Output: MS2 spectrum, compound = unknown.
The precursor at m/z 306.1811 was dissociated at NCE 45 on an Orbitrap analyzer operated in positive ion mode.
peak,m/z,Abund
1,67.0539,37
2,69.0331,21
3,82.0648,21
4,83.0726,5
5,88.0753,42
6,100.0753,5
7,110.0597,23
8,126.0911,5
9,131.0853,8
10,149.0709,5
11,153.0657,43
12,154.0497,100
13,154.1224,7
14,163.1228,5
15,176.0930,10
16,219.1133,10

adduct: [M+H]+
formula: C16H23N3O3
smiles: O=C(NCC1(N2CCOCC2)CCC1)c1cc(C2CC2)on1
